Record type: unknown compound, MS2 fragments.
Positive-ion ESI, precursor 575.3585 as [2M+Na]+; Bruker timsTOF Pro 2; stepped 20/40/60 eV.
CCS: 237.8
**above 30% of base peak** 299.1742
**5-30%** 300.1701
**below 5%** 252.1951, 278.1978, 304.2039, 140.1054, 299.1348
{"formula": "C16H24N2O2", "smiles": "c1(C)cc(OCCCC(=O)N2CCC(N)C2)ccc1C", "name": "1-(3-aminopyrrolidin-1-yl)-4-(3,4-dimethylphenoxy)butan-1-one"}
